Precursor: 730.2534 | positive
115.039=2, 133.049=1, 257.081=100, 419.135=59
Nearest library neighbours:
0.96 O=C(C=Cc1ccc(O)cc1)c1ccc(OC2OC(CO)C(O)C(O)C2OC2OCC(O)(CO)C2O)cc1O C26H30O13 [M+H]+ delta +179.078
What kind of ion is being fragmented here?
[M+NH4]+
What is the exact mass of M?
712.2215
Which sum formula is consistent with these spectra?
C32H40O18
From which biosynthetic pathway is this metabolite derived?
Shikimates and Phenylpropanoids / Flavonoids / Flavanones
Which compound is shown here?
Glucoquiritin apioside
Putative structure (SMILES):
O=C1CC(c2ccc(OC3OC(CO)C(O)C(O)C3OC3OCC(O)(CO)C3O)cc2)Oc2cc(OC3OC(CO)C(O)C(O)C3O)ccc21
Which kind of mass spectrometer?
Orbitrap ID-X
Collision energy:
NCE 15
